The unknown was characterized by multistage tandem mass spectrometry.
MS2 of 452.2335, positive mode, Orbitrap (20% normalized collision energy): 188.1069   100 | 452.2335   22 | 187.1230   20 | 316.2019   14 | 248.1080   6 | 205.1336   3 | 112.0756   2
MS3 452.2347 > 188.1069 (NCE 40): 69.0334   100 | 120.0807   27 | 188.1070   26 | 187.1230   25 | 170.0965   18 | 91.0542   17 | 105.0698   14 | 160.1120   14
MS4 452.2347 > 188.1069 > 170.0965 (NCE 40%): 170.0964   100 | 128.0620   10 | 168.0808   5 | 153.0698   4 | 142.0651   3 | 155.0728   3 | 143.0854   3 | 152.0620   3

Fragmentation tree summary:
C26H31FN3O3+ -(C14H17FN2O2)-> C12H14NO+ -(H2O)-> C12H12N+
What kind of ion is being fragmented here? [M+H]+. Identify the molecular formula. C26H30FN3O3. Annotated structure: O=C(NC(CN1CCCC1=O)c1ccccc1)C1CCCN(C(=O)Cc2ccc(F)cc2)C1.
